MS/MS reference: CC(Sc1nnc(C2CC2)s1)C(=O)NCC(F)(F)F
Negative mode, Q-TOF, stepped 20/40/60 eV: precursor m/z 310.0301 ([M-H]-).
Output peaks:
68.996 (4), 89.948 (5), 123.019 (10), 156.990 (100), 182.020 (4), 202.025 (2), 222.032 (38), 310.031 (11)
